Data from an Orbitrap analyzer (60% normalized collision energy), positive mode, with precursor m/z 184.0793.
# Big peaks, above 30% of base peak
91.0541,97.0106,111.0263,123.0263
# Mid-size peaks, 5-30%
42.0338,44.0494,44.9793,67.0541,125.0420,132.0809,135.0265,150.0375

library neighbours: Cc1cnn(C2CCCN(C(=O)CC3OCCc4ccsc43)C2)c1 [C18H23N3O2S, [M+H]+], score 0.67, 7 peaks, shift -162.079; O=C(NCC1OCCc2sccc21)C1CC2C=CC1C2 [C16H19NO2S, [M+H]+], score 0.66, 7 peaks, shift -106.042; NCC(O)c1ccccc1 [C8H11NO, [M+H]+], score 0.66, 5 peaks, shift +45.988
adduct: [M+H]+
neutral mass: 183.0718
formula: C9H13NOS
smiles: CNCC1OCCc2ccsc21
name: Ulotaront
